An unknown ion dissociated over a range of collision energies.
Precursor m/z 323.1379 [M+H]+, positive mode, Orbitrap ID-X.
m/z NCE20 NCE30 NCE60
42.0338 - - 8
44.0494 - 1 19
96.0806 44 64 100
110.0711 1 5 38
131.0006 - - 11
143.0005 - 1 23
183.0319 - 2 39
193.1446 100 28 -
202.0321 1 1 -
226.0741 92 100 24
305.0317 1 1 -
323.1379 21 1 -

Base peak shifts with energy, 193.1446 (C10H17N4+) first, then 96.0806 (C6H10N+) at the top of the ramp.
- Which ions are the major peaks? 226.0741 C10H13ClN3O+; 193.1446 C10H17N4+; 183.0319 C8H8ClN2O+; 143.0005 C5H4ClN2O+; 131.0006 C4H4ClN2O+; 110.0711 C5H8N3+; 96.0806 C6H10N+; 44.0494 C2H6N+
- Molecular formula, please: C14H19ClN6O
- SMILES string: Cc1nnc(CN2CCC(Oc3ncc(Cl)cn3)CC2)n1C
